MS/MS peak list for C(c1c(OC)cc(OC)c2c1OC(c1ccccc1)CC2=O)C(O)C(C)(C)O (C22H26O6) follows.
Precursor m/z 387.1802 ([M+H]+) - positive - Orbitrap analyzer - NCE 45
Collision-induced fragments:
mz,intensity
131.0493,50
163.0392,64
181.0500,31
193.0499,999
205.0500,25
207.0656,66
247.0968,53
265.1073,75
